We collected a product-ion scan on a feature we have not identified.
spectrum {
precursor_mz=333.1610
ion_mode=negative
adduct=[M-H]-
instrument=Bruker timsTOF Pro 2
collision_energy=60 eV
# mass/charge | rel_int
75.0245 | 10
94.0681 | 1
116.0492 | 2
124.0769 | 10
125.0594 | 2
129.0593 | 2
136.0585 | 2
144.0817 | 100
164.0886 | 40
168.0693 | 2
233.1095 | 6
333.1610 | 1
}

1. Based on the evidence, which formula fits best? C18H23FN2O3
2. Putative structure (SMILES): O=C(NC1CCC(C(=O)O)CC1)c1ccc(N2CCCC2)c(F)c1
